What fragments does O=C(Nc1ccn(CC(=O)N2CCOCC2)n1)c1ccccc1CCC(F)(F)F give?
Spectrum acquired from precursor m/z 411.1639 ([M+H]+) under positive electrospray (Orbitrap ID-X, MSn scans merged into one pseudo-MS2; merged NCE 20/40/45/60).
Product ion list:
(56.0494,49), (57.0135,203), (59.0291,62), (63.0229,92), (83.0291,536), (89.0385,45), (100.0756,157), (109.0448,1000), (133.0448,50), (137.0397,799), (201.0522,299), (411.1638,76)
